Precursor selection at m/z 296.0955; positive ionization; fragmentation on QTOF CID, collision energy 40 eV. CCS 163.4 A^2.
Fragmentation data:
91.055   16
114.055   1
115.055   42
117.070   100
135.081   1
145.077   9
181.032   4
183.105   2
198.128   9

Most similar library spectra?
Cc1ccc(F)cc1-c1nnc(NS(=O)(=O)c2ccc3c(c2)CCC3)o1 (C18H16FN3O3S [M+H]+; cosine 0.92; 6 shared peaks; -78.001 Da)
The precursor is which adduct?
[M+H]+
Q: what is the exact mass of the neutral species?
295.0878
MolecularFormula:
C14H17NO4S
Structure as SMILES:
O=C(O)C1CCN(S(=O)(=O)c2ccc3c(c2)CCC3)C1
